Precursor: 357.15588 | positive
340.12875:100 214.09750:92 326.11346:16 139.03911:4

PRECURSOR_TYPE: [M+NH4]+
Give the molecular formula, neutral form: C18H17N3O4
Exercise: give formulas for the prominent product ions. 340.12875 C18H18N3O4+, 326.11346 C17H16N3O4+, 214.09750 C12H12N3O+, 139.03911 C7H7O3+
What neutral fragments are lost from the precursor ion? H3N (ammonia from the adduct) to 340.12875
Tentative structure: COC(=O)c1ccc(Cn2nc(C3CC3)n(-c3ccccc3)c2=O)o1
Instrument: Orbitrap ID-X
Collision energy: NCE 20%
